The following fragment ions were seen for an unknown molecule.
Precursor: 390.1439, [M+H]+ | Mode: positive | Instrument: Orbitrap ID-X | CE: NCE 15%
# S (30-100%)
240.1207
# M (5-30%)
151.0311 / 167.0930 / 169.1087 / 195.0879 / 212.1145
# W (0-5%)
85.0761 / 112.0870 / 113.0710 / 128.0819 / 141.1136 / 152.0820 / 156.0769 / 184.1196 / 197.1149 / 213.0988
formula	C17H20ClN7O2
smiles	O=C(Cn1cnnn1)N1CCN(C(=O)NC2CCc3c(Cl)cccc32)CC1
